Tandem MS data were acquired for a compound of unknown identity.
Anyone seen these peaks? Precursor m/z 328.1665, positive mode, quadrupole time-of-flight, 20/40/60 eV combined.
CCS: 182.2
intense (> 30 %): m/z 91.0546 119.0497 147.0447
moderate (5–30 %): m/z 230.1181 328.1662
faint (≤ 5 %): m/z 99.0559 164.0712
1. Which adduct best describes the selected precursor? [M+H]+
2. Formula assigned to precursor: C18H22N3O3+
3. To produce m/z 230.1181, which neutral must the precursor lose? C4H6N2O
4. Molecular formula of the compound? C18H21N3O3
5. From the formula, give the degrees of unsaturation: 10
6. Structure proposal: Cn1cc(OC2CCCC2NC(=O)c2ccc3c(c2)COC3)cn1
